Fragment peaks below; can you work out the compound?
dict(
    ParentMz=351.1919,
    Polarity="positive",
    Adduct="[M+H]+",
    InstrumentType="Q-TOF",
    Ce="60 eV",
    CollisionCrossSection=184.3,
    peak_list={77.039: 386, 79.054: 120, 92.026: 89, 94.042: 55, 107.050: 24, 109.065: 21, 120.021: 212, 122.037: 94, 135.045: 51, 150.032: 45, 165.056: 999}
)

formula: C18H26N2O5
smiles: COc1cc(CN2CCCC(O)(CC(=O)N(C)C)C2)cc2c1OCO2
